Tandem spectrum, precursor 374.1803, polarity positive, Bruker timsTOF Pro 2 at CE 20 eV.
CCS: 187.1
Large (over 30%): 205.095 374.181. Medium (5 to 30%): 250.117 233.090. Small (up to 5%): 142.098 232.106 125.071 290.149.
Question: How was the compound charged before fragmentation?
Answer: [M+H]+
Question: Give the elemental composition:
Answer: C16H22F3N5O2
Question: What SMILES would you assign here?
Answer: Cc1nc(C(C)(C)NC(=O)C(C)c2c(C)nn(CC(F)(F)F)c2C)no1
